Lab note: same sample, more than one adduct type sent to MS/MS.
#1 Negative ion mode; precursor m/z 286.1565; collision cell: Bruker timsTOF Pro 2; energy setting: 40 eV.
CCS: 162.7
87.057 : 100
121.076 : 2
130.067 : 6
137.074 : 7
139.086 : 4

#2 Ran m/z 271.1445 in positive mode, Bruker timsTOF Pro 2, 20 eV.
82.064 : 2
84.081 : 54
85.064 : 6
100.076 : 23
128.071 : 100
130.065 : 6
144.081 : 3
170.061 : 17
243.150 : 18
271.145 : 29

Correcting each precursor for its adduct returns 287.1638 from 286.1565 as [M-H]-; 287.1638 from 271.1445 as [M+H-NH3]+.
Formula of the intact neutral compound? C16H21N3O2. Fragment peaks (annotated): from the [M+H-NH3]+ precursor, 243.150 C15H19N2O+, 170.061 C11H8NO+, 128.071 C6H10NO2+, 100.076 C5H10NO+, 84.081 C5H10N+. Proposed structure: c12ccccc1[nH]cc2CC(N)C(=O)N1CCCC(O)C1.
